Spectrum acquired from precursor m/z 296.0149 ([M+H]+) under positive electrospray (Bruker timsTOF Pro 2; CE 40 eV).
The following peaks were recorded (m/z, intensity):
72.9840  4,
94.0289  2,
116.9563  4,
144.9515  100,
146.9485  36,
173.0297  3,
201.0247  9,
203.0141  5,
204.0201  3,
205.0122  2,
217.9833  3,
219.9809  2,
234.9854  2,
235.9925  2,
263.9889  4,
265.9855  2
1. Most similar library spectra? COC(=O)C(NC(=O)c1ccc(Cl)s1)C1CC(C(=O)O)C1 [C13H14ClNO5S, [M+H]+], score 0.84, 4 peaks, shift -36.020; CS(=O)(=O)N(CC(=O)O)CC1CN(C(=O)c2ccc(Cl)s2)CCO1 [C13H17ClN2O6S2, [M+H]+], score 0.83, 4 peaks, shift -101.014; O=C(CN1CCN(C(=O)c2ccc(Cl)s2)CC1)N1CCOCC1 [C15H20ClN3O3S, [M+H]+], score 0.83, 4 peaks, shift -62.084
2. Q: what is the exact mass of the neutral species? 295.0070
3. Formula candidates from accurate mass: C13H10ClNO3S (+2.1 ppm), C11H6F5NOS (-4.8 ppm), C8H10NO9P (-5.7 ppm), C8H10FN3O4S2 (-7.0 ppm), C10H5F4NO5 (-9.4 ppm); 60 CHNOPSFCl formulas within 10 ppm
4. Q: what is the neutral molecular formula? C13H10ClNO3S
5. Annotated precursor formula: C13H11ClNO3S+
6. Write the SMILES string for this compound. C(=O)(OC)c1cccc(NC(=O)c2ccc(Cl)s2)c1
